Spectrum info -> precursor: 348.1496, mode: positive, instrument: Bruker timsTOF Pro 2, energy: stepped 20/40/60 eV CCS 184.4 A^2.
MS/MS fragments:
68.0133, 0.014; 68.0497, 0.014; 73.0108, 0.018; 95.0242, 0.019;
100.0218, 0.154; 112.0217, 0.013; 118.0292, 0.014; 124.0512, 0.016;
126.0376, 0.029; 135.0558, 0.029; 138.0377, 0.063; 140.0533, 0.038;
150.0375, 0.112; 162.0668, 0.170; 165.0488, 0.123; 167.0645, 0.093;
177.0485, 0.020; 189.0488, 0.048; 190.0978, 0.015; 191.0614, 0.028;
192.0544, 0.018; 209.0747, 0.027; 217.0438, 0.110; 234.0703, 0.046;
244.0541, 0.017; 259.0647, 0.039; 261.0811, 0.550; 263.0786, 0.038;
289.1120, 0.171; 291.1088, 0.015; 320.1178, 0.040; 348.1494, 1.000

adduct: [M+H]+
formula: C16H21N5O2S
smiles: CCOc1cc(N2CCC(NC(C)=O)(c3nc(C)cs3)C2)ncn1
name: N-[1-(6-ethoxypyrimidin-4-yl)-3-(4-methyl-1,3-thiazol-2-yl)pyrrolidin-3-yl]acetamide
